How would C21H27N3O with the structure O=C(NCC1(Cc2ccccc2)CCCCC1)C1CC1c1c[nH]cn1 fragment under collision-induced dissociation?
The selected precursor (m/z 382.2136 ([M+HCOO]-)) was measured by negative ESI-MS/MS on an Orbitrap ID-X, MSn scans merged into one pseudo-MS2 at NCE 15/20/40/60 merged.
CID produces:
30-100%	44.9977 107.0612 [C6H7N2-] 336.2081 [C21H26N3O-]
5-30%	382.2136
0-5%	106.0531 [C6H6N2-]
